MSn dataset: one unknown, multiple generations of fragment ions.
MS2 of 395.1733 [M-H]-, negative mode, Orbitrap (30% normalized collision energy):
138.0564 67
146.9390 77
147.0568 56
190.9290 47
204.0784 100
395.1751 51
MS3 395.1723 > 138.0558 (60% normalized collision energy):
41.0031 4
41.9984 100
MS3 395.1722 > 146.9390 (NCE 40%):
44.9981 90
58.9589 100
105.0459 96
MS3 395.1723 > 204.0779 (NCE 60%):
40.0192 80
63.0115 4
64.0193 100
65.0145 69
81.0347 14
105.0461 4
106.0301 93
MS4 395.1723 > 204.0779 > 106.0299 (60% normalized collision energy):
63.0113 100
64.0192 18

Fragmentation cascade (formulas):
C21H23N4O4- -(C14H15N3O2)-> C7H8NO2-
C21H23N4O4- -(C11H13NO2)-> C10H10N3O2- -(C4H6N2O)-> C6H4NO-
Formula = C21H24N4O4
Name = N-[1-(2,5-dimethylfuran-3-carbonyl)pyrrolidin-3-yl]-N-methyl-3-(5-methylfuran-2-yl)-1H-pyrazole-5-carboxamide
Smiles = Cc1ccc(-c2cc(C(=O)N(C)C3CCN(C(=O)c4cc(C)oc4C)C3)[nH]n2)o1
